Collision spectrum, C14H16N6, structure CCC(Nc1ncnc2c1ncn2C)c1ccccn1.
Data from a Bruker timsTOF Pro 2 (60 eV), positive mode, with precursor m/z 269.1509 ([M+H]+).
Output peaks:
| m/z | rel. int. | ion |
|---|---|---|
| 150.0781 | 102 | C6H8N5+ |
| 133.0517 | 277 | C6H5N4+ |
| 123.0676 | 83 |  |
| 120.0815 | 495 | C8H10N+ |
| 118.0659 | 229 | C8H8N+ |
| 108.0563 | 68 |  |
| 106.0407 | 130 |  |
| 93.0576 | 250 | C6H7N+ |
| 92.0502 | 999 | C6H6N+ |
| 91.0548 | 86 | C7H7+ |
| 78.0349 | 414 | C5H4N+ |
| 77.0395 | 73 | C6H5+ |
